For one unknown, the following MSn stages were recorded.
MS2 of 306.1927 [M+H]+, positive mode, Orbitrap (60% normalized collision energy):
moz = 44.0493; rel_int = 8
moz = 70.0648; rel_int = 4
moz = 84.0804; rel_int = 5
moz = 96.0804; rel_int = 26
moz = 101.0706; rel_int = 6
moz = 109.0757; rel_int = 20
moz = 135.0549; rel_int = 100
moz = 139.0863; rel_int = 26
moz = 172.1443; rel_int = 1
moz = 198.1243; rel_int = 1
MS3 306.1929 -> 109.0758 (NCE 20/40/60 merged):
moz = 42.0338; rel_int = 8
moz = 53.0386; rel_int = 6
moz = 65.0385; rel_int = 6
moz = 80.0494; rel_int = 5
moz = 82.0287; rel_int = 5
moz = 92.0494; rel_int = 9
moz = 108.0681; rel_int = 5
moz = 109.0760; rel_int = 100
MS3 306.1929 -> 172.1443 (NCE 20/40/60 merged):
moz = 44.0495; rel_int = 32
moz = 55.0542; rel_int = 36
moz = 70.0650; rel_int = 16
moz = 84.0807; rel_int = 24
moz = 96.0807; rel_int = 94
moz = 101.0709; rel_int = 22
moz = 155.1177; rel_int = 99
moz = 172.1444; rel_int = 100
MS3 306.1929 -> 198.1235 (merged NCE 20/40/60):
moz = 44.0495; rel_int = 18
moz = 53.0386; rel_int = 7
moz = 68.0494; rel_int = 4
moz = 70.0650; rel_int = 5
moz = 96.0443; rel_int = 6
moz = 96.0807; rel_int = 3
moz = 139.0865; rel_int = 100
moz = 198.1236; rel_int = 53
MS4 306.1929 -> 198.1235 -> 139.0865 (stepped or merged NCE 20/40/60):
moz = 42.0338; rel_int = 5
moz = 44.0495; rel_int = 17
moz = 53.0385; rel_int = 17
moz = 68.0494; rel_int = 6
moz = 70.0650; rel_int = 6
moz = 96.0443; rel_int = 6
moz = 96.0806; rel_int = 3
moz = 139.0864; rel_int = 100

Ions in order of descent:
C15H24N5O2+ -(C9H15N3O2)-> C6H9N2+
C15H24N5O2+ -(C7H6N2O)-> C8H18N3O+
C15H24N5O2+ -(C6H8N2)-> C9H16N3O2+ -(C2H5NO)-> C7H11N2O+
Formula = C15H23N5O2
Smiles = N(C(=O)NC1CCN(CC(=O)NC)CC1)c1ccnc(C)c1
